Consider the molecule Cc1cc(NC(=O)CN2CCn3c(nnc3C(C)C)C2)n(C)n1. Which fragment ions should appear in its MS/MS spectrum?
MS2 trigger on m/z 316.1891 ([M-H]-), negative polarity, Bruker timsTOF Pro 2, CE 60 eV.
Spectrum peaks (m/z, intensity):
intense [> 30 %]: m/z 95.050 / 110.072 [C5H8N3-]
moderate [5–30 %]: m/z 107.062 [C6H7N2-] / 108.057 [C5H6N3-] / 109.065 / 121.030 [C5H3N3O-] / 121.065 / 123.080
faint [≤ 5 %]: m/z 82.030 [C4H4NO-] / 136.087 [C7H10N3-] / 147.068 [C7H7N4-] / 148.075
CCS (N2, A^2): 185.6
